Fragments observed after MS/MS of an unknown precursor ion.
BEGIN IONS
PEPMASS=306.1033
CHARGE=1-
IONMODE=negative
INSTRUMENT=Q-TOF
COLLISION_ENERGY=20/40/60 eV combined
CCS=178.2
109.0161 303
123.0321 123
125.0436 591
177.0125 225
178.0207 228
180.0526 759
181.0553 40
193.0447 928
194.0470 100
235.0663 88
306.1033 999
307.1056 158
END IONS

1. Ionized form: [M-H]-
2. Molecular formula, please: C13H17N5O2S
3. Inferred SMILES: CNC(=O)Cn1cnc(NC(=O)c2ccc(C(C)C)s2)n1
